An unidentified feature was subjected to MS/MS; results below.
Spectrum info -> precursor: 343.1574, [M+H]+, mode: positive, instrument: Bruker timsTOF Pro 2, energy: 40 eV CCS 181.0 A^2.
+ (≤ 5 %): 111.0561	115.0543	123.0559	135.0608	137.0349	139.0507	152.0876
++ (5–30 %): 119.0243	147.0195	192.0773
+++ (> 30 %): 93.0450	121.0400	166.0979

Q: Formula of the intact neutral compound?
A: C18H19FN4O2
Q: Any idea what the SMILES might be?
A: Fc1ccccc1C1(NC(=O)Nc2ccnc(C(=O)N(C)C)c2)CC1
Q: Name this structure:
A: 4-({[1-(2-fluorophenyl)cyclopropyl]carbamoyl}amino)-N,N-dimethylpyridine-2-carboxamide
